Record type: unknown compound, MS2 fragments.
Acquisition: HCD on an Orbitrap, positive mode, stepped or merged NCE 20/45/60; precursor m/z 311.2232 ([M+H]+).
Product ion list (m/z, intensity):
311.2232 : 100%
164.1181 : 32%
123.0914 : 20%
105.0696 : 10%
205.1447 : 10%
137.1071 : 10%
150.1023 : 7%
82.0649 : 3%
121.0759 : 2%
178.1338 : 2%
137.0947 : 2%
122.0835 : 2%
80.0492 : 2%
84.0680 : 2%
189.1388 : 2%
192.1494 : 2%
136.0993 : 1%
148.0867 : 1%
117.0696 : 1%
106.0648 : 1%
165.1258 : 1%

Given [M+H]+, one obtains M = 311.2232 - 1.0073 = 310.2159 Da.
Neutral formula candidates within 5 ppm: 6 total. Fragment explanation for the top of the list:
C19H26N4 +0.6 ppm, 100%
C9H24F2N10 +1.9 ppm, 23%
C11H30N6O2S +2.7 ppm, 2%
C16H27FN4O -3.1 ppm, 100%
C18H30O4 +4.9 ppm, 9%
Tied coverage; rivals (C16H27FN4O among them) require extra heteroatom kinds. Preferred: C19H26N4, +0.6 ppm, RDBE 9.
The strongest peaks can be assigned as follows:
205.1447 C11H17N4+, loss of C8H10
164.1181 C9H14N3+, loss of C10H13N
150.1023 C8H12N3+, loss of C11H15N
123.0914 C7H11N2+, loss of C12H16N2
105.0696 C8H9+, loss of C11H18N4
This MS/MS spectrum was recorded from Cc1nc(C)c(C)c(N2CCN(CCc3ccccc3)CC2)n1, which has the formula C19H26N4.
